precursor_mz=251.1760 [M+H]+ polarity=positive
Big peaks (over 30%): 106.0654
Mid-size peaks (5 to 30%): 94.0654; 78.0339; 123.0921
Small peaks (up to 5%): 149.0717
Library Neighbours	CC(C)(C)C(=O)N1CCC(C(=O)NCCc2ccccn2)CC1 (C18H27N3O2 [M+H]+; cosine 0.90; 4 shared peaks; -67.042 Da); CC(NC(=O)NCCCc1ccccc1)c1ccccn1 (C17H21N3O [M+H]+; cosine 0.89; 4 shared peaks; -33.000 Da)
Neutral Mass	250.1681
Candidate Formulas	C7H22N8S (-0.4 ppm), C14H22N2O2 (+2.4 ppm), C12H27O3P (-4.2 ppm), C13H27ClO2 (-4.9 ppm); 7 CHNOPSFCl formulas within 10 ppm
Formula	C14H22N2O2
Smiles	CCC(C)(C)C(O)C(=O)NCCc1ccccn1
Instrument	Bruker timsTOF Pro 2
Collision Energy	40 eV
Ccs	159.4
